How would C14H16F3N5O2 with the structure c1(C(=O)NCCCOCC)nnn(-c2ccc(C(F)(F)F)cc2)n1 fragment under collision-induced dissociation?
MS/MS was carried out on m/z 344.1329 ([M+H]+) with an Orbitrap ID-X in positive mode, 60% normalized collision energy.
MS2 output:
166.0463:100
231.0379:96
213.0273:77
159.0416:74
74.0235:51
186.0526:48
102.0549:40
117.0572:28
